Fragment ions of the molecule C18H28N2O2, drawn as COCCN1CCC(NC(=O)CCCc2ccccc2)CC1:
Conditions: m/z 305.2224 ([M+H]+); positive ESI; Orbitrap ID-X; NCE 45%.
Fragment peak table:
strong (>30%): 142.1224
medium (5-30%): 230.1540 110.0962 56.0493 147.0803 88.0755 59.0490 84.0805 305.2224 91.0540 129.0697 58.0650
